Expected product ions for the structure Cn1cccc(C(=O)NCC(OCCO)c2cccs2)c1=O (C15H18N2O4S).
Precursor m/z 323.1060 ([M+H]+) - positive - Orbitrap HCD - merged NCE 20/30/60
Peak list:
**> 30 %** 154.0496, 261.0690
**5–30 %** 109.0103, 136.0392, 243.0586
**≤ 5 %** 80.0491, 96.0440, 186.0374
